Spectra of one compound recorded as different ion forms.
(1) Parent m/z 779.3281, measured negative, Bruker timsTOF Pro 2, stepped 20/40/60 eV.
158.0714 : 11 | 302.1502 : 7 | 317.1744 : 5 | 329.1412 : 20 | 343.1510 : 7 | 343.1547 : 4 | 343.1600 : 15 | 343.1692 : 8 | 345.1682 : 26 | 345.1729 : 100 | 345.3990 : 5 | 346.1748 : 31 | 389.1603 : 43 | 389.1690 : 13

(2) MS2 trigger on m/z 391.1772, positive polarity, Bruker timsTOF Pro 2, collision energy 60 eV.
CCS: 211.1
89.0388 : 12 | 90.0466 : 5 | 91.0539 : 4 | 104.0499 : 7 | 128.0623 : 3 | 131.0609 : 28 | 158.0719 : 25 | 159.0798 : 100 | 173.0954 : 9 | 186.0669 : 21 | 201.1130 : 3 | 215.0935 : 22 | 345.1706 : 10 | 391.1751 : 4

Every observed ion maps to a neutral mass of 390.1677 from 779.3281 as [2M-H]-, 390.1699 from 391.1772 as [M+H]+.
1. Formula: C22H22N4O3
2. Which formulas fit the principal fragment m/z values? from the [M+H]+ precursor, 215.0935 C11H11N4O+; 186.0669 C10H8N3O+; 159.0798 C11H11O+; 158.0719 C9H8N3+; 89.0388 C7H5+
3. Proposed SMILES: Cc1cc(-n2cncn2)ccc1C(=O)N1CCC(C(=O)O)(c2ccccc2)CC1
